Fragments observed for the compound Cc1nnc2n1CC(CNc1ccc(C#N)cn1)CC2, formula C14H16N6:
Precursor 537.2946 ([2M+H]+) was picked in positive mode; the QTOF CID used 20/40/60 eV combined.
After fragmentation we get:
132.056/7% C7H6N3+, 138.103/3% C7H12N3+, 147.066/4% C7H7N4+, 150.104/9% C8H12N3+, 269.151/100% C14H17N6+
